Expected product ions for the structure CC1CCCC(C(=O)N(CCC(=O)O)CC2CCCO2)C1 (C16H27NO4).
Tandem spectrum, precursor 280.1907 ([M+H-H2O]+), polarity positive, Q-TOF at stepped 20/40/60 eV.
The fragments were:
dominant: 97.1003 [C7H13+]	114.0918 [C6H12NO+]. intermediate: 70.0647 [C4H8N+]	111.0807 [C7H11O+]	156.1031 [C8H14NO2+]	280.1896 [C16H26NO3+]. minor: 70.0777 [C5H10+]	83.0479 [C5H7O+]	85.0656 [C5H9O+]	91.0541 [C7H7+]	96.0800 [C6H10N+]	122.1077.
Ion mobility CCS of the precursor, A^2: 166.8
